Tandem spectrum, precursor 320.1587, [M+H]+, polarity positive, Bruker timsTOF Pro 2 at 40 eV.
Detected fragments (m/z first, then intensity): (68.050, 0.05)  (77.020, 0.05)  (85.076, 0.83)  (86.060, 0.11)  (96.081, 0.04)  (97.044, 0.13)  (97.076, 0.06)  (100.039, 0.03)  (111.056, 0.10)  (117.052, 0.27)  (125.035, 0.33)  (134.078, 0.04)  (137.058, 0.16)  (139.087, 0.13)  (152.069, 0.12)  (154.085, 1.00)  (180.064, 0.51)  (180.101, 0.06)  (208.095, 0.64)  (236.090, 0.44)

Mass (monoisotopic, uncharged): 319.1508. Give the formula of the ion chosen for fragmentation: C14H21F3N3O2+. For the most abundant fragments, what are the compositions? 208.095 C9H13F3NO+; 154.085 C6H11F3N+; 85.076 C4H9N2+. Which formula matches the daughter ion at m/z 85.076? C4H9N2+. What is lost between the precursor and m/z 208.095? C5H8N2O. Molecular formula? C14H20F3N3O2. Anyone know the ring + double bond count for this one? 5. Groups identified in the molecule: amide; piperidine; trifluoromethyl. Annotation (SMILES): CCCc1noc(CCC(=O)N2CCCC(C(F)(F)F)C2)n1.
